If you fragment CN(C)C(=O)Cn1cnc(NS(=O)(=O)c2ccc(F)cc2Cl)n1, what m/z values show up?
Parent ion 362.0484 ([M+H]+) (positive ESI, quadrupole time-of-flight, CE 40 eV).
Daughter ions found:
mz,intensity,formula
72.045,13,C3H6NO+
85.052,8,C2H5N4+
86.060,89,C4H8NO+
97.052,43,
98.059,17,
100.087,9,
128.990,7,C6H3ClF+
143.006,19,
144.986,8,
169.096,100,
192.953,15,C6H3ClFO2S+
